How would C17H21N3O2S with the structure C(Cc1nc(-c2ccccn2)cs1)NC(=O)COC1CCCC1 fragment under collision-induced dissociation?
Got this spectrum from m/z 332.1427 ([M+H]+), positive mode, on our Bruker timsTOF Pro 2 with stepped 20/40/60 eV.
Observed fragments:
[92.050,2]
[136.022,30]
[177.049,5] = C9H9N2S+
[189.049,100] = C10H9N2S+
[206.075,2] = C10H12N3S+
[216.060,2] = C11H10N3S+
[264.081,18] = C12H14N3O2S+
[332.143,47] = C17H22N3O2S+
